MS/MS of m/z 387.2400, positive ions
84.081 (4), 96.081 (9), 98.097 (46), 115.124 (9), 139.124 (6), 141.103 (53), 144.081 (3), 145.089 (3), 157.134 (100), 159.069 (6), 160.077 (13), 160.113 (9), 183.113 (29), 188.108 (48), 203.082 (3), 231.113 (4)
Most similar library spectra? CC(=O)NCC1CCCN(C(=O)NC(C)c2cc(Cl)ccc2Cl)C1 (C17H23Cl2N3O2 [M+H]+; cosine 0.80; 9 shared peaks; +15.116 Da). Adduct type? [M+H]+. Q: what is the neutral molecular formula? C21H30N4O3. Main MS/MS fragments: 188.108 C12H14NO+; 157.134 C8H17N2O+; 141.103 C7H13N2O+. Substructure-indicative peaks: 84.081 = tetrahydropyridinium (piperidine type). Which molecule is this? 3-(acetamidomethyl)-N-[2-(4-ethoxy-1H-indol-3-yl)ethyl]piperidine-1-carboxamide. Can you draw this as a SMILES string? CCOc1cccc2[nH]cc(CCNC(=O)N3CCCC(CNC(C)=O)C3)c12. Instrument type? Bruker timsTOF Pro 2. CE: 40 eV. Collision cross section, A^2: 189.0.
